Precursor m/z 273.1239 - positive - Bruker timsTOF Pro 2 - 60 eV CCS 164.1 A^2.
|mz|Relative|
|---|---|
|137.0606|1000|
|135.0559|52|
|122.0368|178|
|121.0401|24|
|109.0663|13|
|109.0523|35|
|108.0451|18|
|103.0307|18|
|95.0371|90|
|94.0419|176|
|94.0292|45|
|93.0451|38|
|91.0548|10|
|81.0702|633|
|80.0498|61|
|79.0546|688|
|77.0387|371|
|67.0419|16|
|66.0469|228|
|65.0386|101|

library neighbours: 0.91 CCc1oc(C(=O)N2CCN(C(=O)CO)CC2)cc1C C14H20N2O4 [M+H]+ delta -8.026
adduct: [M+H]+
formula: C15H16N2O3
fragments: 137.0606 C8H9O2+, 122.0368 C7H6O2+, 94.0419 C6H6O+, 81.0702 C6H9+, 79.0546 C6H7+, 77.0387 C6H5+, 66.0469 C5H6+, 65.0386 C5H5+
smiles: O=C(c1cc(C)c(CC)o1)N1CCOc2ncccc21
